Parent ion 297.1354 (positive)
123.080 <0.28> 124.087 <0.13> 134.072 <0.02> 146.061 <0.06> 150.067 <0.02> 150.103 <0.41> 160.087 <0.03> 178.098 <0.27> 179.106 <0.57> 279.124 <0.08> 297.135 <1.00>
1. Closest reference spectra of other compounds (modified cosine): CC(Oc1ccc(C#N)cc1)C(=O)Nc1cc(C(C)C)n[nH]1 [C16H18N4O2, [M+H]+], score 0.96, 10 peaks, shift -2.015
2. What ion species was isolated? [M+H]+
3. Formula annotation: C16H16N4O2
4. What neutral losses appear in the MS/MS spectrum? H2O (water) to 279.124
5. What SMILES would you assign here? CC(Oc1ccc(C#N)cc1)C(=O)Nc1cc(C2CC2)n[nH]1
6. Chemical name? 2-(4-cyanophenoxy)-N-(3-cyclopropyl-1H-pyrazol-5-yl)propanamide
7. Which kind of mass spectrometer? Bruker timsTOF Pro 2
8. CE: 20 eV
9. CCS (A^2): 181.9
